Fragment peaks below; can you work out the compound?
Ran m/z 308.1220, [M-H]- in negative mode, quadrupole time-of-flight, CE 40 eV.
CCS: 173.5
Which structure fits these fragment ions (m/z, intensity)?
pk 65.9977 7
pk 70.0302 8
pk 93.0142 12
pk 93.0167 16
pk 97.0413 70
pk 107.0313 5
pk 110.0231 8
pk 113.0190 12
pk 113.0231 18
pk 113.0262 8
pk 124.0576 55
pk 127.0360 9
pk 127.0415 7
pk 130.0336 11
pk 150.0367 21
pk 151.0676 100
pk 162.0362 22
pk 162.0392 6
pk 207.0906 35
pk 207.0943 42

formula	C15H17F2N3O2
smiles	Cc1cc(NC(=O)C(C)N(C)Cc2ccc(F)cc2F)on1
name	2-{[(2,4-difluorophenyl)methyl](methyl)amino}-N-(3-methyl-1,2-oxazol-5-yl)propanamide
